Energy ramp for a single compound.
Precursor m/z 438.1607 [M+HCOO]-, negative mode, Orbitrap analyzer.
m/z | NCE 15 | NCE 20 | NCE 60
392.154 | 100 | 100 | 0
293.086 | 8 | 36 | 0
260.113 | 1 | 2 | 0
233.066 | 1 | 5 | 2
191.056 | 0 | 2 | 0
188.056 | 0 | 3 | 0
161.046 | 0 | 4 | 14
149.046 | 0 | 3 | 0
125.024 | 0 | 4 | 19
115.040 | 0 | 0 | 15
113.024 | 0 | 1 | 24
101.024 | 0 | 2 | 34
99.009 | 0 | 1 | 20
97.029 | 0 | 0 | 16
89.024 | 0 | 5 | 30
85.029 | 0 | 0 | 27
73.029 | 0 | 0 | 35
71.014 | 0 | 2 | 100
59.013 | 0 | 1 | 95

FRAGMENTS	293.086 C11H17O9-, 161.046 C6H9O5-, 125.024 C6H5O3-, 115.040 C5H7O3-, 113.024 C5H5O3-, 101.024 C4H5O3-, 99.009 C4H3O3-, 97.029 C5H5O2-
FORMULA	C16H27NO10
CLASS	Organic oxygen compounds > Organooxygen compounds > Carbohydrates and carbohydrate conjugates
SMILES	CC(C)C(C#N)OC1OC(COC2OCC(O)(CO)C2O)C(O)C(O)C1O
